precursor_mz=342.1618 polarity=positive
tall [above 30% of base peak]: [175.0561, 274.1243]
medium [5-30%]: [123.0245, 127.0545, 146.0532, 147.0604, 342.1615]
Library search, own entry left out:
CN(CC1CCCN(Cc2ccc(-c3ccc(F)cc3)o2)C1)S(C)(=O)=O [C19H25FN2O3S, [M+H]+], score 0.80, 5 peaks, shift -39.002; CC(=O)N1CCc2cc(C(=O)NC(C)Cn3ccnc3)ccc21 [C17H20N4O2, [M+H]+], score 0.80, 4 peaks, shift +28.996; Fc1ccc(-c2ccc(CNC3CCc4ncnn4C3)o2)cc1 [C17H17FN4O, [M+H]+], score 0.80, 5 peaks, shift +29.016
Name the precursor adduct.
[M+H]+
Mass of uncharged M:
341.1540
Anyone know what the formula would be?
C19H20FN3O2
Give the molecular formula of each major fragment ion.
274.1243 C16H17FNO2+, 175.0561 C11H8FO+, 147.0604 C10H8F+, 146.0532 C10H7F+, 127.0545 C10H7+
Which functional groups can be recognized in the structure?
amide, benzene ring, furan, imidazole, aryl fluoride
Compound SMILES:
O=C(CCc1ccc(-c2ccccc2F)o1)NCCCn1ccnc1
Instrument:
Bruker timsTOF Pro 2
Energy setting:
20/40/60 eV combined
CCS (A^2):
173.2
